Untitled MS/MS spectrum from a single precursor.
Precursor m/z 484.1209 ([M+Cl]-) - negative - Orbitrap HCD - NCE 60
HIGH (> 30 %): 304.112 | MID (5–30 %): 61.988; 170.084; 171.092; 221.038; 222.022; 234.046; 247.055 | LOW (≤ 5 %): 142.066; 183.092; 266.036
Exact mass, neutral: 449.1522
Ion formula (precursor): C23H23ClN5O3S-
MS2 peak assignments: 304.112 C15H18N3O2S-; 247.055 C12H11N2O2S-; 221.038 C10H9N2O2S-
Fragment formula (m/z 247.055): C12H11N2O2S-
What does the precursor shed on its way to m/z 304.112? C8H5ClN2O
Which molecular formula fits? C23H23N5O3S
Degree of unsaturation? 15
Which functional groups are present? nitrile, sulfonamide, urea, benzene ring
SMILES: CC1=C(c2ccccc2)S(=O)(=O)N=C1N1CCCN(C(=O)Nc2cccc(C#N)c2)CC1
Record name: N-(3-CYANOPHENYL)-4-(4-METHYL-1,1-DIOXIDO-5-PHENYL-3-ISOTHIAZOLYL)-1,4-DIAZEPANE-1-CARBOXAMIDE
